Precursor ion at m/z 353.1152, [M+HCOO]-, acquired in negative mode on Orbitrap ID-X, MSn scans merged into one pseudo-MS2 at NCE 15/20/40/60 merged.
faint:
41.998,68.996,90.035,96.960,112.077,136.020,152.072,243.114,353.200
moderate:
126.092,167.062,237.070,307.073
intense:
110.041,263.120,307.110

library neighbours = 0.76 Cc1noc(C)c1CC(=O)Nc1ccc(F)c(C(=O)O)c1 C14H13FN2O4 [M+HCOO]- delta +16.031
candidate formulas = C15H17FN2O4 (-0.8 ppm), C10H18ClFN6O2 (+2.0 ppm), C8H17FN8O2S (-3.0 ppm), C8H14F2N8O3 (+4.2 ppm); 23 CHNOPSFCl formulas within 5 ppm
formula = C15H17FN2O4
fragments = 307.110 C15H16FN2O4-, 263.120 C14H16FN2O2-, 110.041 C6H5FN-
neutral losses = CH2O2 (formic acid from the adduct) to 307.110
smiles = O=C(CN1CCCCCC1=O)Nc1ccc(F)c(C(=O)O)c1
